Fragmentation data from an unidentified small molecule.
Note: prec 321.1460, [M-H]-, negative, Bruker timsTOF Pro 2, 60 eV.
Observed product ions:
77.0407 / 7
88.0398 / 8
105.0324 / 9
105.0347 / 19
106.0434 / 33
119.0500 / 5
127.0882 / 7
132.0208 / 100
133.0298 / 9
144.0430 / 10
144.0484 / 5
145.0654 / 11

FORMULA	C16H22N2O5
SMILES	COc1ccc(CC(=O)N2CC(O)C(N(C)CC(=O)O)C2)cc1
NAME	2-{[(4R)-4-hydroxy-1-[2-(4-methoxyphenyl)acetyl]pyrrolidin-3-yl](methyl)amino}acetic acid
